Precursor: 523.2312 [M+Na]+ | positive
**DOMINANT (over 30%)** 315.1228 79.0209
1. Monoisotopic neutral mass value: 500.2410
2. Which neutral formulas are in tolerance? C28H36O8 (+1.9 ppm), C22H29FN10O3 (+2.3 ppm), C21H39ClF2N4O3S (+4.1 ppm), C26H42Cl2N2OS (+5.0 ppm); 118 CHNOPSFCl formulas within 5 ppm
3. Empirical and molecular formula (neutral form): C28H36O8
4. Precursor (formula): C28H36NaO8+
5. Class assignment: Phenylpropanoids and polyketides / Tannins
6. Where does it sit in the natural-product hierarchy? Shikimates and Phenylpropanoids; Lignans
7. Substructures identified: ester, alcohol, methoxy, benzene ring
8. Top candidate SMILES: CC=C(C)C(=O)Oc1c(OC)c(OC)cc2c1-c1c(cc(OC)c(OC)c1OC)CC(C)(O)C(C)C2
9. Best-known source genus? Schisandra
10. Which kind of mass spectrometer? Orbitrap ID-X
11. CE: 60% (normalized)
